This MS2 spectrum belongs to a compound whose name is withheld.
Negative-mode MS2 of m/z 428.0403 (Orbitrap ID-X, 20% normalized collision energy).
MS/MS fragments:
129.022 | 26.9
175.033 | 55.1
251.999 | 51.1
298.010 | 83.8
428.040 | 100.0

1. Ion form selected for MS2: [M-H]-
2. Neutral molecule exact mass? 429.0485
3. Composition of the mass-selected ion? C19H15ClN5OS2-
4. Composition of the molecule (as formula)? C19H16ClN5OS2
5. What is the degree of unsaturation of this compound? 14
6. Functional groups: amide; benzene ring; pyrazole; thiazole; aryl chloride
7. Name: 2-[2-(4-chloro-3,5-dimethyl-1H-pyrazol-1-yl)-1,3-thiazol-4-yl]-N-(4-phenyl-1,3-thiazol-2-yl)acetamide
8. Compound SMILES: Cc1nn(-c2nc(CC(=O)Nc3nc(-c4ccccc4)cs3)cs2)c(C)c1Cl
